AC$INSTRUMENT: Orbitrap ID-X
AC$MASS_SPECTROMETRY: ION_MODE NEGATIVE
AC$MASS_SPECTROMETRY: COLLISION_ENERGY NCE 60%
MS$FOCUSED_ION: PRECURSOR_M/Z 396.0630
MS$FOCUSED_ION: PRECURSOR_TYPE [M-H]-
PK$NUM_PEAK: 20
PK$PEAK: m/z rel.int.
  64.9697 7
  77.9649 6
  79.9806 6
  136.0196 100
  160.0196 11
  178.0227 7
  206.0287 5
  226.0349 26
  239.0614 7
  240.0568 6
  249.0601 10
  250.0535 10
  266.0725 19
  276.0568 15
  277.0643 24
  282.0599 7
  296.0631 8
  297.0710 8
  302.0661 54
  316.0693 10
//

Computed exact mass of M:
397.0708
Which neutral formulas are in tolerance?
C22H11N3O5 (+1.0 ppm), C17H14F3N3O3S (-1.3 ppm), C16H20N3O3PS2 (+4.8 ppm); 102 CHNOPSFCl formulas within 5 ppm
What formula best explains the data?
C17H14F3N3O3S
Based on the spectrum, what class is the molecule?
Pyrazoles
What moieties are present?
methoxy, sulfonamide, benzene ring, pyrazole, aryl fluoride
Exam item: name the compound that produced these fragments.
Deracoxib
Compound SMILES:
COc1ccc(-c2cc(C(F)F)nn2-c2ccc(S(N)(=O)=O)cc2)cc1F
